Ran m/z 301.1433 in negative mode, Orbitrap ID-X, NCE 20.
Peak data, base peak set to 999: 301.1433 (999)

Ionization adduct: [M-H]-
Formula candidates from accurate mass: C19H23FS (+0.4 ppm), C8H24Cl2N8 (+1.6 ppm), C8H20F2N6O4 (-2.8 ppm), C16H21F3O2 (+4.0 ppm), C18H22O4 (-4.1 ppm); 13 CHNOPSFCl formulas within 5 ppm
Assigned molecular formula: C18H22O4
